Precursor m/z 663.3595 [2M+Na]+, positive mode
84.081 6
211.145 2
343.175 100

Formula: C16H24N4O3
Precursor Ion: C32H48N8NaO6+
Fragments: 343.175 C16H24N4NaO3+; 84.081 C5H10N+
Smiles: COC1CC(C(=O)N2CCCC2)N(Cc2noc(C3CC3)n2)C1
Instrument: Bruker timsTOF Pro 2
Collision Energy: 20/40/60 eV combined
Ccs: 244.2
